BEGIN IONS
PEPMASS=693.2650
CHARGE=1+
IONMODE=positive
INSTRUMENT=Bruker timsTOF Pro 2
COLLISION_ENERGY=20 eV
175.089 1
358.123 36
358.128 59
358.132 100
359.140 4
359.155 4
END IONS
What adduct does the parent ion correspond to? [2M+Na]+
Empirical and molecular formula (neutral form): C18H17N5O2
Formula, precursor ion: C36H34N10NaO4+
For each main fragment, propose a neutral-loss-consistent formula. 358.128 C18H17N5NaO2+
